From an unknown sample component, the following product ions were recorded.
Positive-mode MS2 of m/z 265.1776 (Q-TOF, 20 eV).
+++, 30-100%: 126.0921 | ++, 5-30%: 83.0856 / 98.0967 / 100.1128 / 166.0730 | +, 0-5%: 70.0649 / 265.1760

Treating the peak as [M+H]+ leaves a neutral of 265.1776 - 1.0073 = 264.1703 Da.
Searched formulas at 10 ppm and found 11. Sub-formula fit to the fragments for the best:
C12H20N6O +1.8 ppm, 100%
C9H21FN6O2 -2.6 ppm, 85%
C10H25N4O2P -4.5 ppm, 100%
Parsimony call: C12H20N6O (+1.8 ppm, RDBE 6) beats C10H25N4O2P, which covers the fragments equally but needs more heteroatom kinds.
MS2 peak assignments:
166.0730 C6H8N5O+, loss of C6H13N
126.0921 C7H12NO+, loss of C5H9N5
100.1128 C6H14N+, loss of C6H7N5O
98.0967 C6H12N+, loss of C6H9N5O
83.0856 C6H11+, loss of C6H10N6O
Fragments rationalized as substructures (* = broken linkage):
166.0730 *C(=O)NCc1nnnn1C1CC1
126.0921 *C(=O)N1CCCC1CC
100.1128 *N1CCCC1CC
98.0967 *N1CCCC1CC
In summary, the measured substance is n1nnc(CNC(=O)N2CCCC2CC)n1C1CC1, of composition C12H20N6O.
